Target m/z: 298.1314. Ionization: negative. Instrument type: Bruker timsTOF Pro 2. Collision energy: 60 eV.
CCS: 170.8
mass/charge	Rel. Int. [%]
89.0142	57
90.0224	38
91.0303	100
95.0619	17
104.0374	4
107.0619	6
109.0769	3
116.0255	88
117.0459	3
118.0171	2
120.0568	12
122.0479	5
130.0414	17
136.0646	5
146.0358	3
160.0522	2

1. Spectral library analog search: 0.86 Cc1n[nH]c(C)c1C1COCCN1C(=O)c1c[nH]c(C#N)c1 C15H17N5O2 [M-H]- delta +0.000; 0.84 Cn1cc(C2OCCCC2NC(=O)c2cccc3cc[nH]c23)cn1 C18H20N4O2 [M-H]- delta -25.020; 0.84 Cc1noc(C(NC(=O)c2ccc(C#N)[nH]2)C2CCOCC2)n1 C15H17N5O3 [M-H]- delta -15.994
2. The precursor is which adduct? [M-H]-
3. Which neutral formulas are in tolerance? C15H17N5O2 (+1.5 ppm), C12H18FN5O3 (-2.3 ppm), C10H17F4N5O (+5.9 ppm), C11H23ClFN3O3 (-8.4 ppm), C12H21N5O2S (-9.8 ppm); 25 CHNOPSFCl formulas within 10 ppm
4. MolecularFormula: C15H17N5O2
5. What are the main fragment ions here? 130.0414 C7H4N3-; 120.0568 C6H6N3-; 116.0255 C6H2N3-; 107.0619 C6H7N2-; 95.0619 C5H7N2-; 91.0303 C5H3N2-; 90.0224 C5H2N2-; 89.0142 C5HN2-
6. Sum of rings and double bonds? 10
7. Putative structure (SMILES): N#Cc1ccc(C(=O)N2CCOCC2c2c(C)n[nH]c2C)[nH]1
